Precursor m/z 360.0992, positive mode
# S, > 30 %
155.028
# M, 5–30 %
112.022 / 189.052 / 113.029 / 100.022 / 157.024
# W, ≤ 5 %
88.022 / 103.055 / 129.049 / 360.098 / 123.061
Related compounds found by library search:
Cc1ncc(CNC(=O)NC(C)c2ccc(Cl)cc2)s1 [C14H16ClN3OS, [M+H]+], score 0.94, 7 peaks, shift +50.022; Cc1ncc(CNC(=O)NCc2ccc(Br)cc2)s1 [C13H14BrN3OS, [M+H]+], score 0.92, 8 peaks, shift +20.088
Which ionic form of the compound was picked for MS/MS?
[M+H]+
Empirical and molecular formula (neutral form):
C15H16F3N3O2S
Fragment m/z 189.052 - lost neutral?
C6H9N3OS
Groups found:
urea, benzene ring, thiazole, trifluoromethyl
Best-matching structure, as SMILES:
Cc1ncc(CNC(=O)NC(C)c2ccc(OC(F)(F)F)cc2)s1
Known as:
3-[(2-methyl-1,3-thiazol-5-yl)methyl]-1-[(1S)-1-[4-(trifluoromethoxy)phenyl]ethyl]urea
Instrument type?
Bruker timsTOF Pro 2
Which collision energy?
40 eV
Collision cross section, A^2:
174.7
